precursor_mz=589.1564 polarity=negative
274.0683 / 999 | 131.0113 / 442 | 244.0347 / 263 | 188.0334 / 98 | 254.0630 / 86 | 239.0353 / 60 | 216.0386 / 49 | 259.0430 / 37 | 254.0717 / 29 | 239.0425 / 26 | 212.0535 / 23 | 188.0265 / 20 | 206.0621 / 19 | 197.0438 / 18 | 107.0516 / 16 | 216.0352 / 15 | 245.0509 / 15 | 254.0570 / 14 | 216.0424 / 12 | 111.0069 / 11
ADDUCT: [2M-H]-
FORMULA: C15H12F3NO2
FRAGMENTS: 274.0683 C15H10F2NO2-; 188.0334 C8H5F3NO-; 131.0113 C6H2F3-
SMILES: CN(Cc1cccc(O)c1)C(=O)c1ccc(F)c(F)c1F
NAME: 2,3,4-trifluoro-N-[(3-hydroxyphenyl)methyl]-N-methylbenzamide
INSTRUMENT: Bruker timsTOF Pro 2
COLLISION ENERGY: 60 eV
CCS: 221.1
